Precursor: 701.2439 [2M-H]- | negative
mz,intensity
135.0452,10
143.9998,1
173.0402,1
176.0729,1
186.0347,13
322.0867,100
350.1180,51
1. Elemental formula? C16H21N3O4S
2. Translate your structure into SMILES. N1(S(=O)(=O)c2cn(CC)c(C)n2)CCOC(c2cccc(O)c2)C1
3. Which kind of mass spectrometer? Bruker timsTOF Pro 2
4. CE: 60 eV
5. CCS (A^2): 247.1
